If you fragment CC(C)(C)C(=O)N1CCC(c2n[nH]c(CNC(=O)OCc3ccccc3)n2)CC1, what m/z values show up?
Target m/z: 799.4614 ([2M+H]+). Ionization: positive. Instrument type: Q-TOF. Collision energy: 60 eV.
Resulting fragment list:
91.055 14
206.104 17
298.166 43
356.246 100
400.236 8
